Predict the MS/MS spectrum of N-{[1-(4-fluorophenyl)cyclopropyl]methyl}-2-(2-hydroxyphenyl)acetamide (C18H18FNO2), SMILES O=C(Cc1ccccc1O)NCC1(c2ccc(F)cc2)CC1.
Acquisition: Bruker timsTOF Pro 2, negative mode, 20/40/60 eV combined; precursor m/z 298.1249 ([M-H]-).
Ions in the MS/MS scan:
106.0431 72
107.0510 966
133.0297 287
298.1252 999
Collision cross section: 168.0
